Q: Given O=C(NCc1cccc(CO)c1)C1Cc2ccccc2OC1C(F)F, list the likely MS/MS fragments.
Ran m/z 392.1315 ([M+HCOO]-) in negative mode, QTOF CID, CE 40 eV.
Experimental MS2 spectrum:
143.0500 = 1.00
162.0557 = 0.37
160.0417 = 0.20
186.0553 = 0.17
132.0463 = 0.16
266.1201 = 0.16
306.1135 = 0.10
306.1186 = 0.09
107.0543 = 0.09
134.0619 = 0.08
185.0463 = 0.07
160.0751 = 0.07
